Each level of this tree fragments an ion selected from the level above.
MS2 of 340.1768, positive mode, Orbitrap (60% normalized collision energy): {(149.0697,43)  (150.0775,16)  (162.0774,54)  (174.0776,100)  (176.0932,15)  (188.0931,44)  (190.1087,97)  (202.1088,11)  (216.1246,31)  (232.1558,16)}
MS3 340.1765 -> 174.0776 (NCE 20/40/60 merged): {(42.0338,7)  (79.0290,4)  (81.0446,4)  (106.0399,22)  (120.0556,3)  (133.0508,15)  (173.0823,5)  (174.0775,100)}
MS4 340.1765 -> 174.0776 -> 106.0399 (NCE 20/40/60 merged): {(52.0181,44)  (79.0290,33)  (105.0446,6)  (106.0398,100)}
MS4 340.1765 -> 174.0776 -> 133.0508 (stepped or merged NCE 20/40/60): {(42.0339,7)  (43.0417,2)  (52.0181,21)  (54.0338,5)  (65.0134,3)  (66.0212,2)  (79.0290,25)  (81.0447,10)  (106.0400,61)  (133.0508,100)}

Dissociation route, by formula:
C18H22N5O2+ -(C10H14O2)-> C8H8N5+ -(C2H3N)-> C6H5N4+
Question: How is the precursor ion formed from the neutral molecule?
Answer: [M+H]+
Question: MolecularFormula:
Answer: C18H21N5O2
Question: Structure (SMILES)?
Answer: CCCN(CC1COc2ccccc2O1)c1ncnc2c1ncn2C
Question: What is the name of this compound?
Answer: N-[(2,3-dihydro-1,4-benzodioxin-2-yl)methyl]-9-methyl-N-propyl-9H-purin-6-amine
